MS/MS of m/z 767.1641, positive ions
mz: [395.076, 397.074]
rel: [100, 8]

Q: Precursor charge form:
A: [2M+Na]+
Q: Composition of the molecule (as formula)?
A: C15H15F3N4O2S
Q: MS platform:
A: Bruker timsTOF Pro 2
Q: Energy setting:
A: 20/40/60 eV combined
Q: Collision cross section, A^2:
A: 263.1
